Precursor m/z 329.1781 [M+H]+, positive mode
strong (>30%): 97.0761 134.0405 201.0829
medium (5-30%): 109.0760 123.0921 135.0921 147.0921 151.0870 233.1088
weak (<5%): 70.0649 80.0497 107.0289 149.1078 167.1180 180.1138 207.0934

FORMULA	C18H21FN4O
SMILES	COC1CC(c2nc(C)c(C)[nH]2)N(Cc2ccc(C#N)c(F)c2)C1
INSTRUMENT	Bruker timsTOF Pro 2
COLLISION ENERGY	40 eV
CCS	173.1
